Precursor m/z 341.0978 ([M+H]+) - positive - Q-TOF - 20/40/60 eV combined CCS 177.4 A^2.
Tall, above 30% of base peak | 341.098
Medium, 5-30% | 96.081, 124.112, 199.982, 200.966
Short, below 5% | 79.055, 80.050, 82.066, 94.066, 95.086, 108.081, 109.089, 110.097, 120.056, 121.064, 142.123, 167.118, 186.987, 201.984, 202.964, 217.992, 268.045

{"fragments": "217.992 C6H9BrN3O+, 200.966 C6H6BrN2O+, 199.982 C6H7BrN3+, 124.112 C8H14N+, 96.081 C6H10N+, 82.066 C5H8N+", "formula": "C14H21BrN4O", "rdbe": "6", "smiles": "Cc1c(Br)c(C(=O)NC2(C)CN3CCC2CC3)nn1C"}
